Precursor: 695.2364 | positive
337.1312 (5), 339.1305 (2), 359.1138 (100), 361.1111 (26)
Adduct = [2M+Na]+
Neutral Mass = 336.1241
Formula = C17H21ClN2O3
Instrument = Bruker timsTOF Pro 2
Collision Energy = stepped 20/40/60 eV
Ccs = 240.6
